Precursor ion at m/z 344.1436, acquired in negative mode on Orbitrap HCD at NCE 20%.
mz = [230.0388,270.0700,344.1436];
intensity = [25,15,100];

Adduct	[M-H]-
Formula	C18H23N3O2S
Rdbe	9
Groups	ketone, benzene ring, thiazole
Smiles	CCCCOCCCN1CC(=O)C(c2nc3ccccc3s2)=C1N
Name	(Chimeric precursor selection)
